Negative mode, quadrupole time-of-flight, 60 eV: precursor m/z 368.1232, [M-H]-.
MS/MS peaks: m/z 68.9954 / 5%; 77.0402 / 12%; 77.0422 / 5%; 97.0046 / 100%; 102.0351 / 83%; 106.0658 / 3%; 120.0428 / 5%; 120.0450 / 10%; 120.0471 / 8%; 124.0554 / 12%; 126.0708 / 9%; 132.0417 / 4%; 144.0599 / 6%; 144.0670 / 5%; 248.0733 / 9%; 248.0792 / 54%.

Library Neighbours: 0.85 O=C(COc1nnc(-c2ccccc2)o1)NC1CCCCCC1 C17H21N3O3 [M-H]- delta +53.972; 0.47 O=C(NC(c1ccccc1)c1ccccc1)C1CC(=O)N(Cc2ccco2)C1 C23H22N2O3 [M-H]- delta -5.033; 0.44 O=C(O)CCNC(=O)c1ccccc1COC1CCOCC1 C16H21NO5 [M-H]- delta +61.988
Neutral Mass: 369.1300
Formula: C17H18F3N3O3
Smiles: O=C(COc1nnc(-c2ccccc2)o1)NC1CCCC(C(F)(F)F)C1
